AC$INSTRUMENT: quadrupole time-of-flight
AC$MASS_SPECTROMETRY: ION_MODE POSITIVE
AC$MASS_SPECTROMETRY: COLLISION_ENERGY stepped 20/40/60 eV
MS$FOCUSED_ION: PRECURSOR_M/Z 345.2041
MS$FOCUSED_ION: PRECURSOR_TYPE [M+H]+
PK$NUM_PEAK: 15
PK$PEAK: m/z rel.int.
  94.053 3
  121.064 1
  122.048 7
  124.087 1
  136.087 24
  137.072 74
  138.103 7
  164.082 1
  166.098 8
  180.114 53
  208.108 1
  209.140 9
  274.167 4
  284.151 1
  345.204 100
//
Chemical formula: C17H24N6O2. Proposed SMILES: CC(C)c1cc(C(=O)N2CCOC(c3ccnc(N(C)C)n3)C2)n[nH]1.
